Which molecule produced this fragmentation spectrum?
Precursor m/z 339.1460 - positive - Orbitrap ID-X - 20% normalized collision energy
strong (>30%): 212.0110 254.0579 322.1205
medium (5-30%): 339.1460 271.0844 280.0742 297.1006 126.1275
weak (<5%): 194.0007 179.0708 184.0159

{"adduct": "[M+H]+", "precursor_ion": "C17H24ClN2O3+", "fragments": "322.1205 C17H21ClNO3+; 297.1006 C14H18ClN2O3+; 280.0742 C14H15ClNO3+; 271.0844 C12H16ClN2O3+; 254.0579 C12H13ClNO3+; 212.0110 C9H7ClNO3+; 194.0007 C9H5ClNO2+; 126.1275 C8H16N+", "formula": "C17H23ClN2O3", "rdbe": "7", "groups": "amide, benzene ring, aryl chloride", "smiles": "CC(C)N(C(=O)COc1ccc(Cl)cc1C(N)=O)C1CCCC1"}
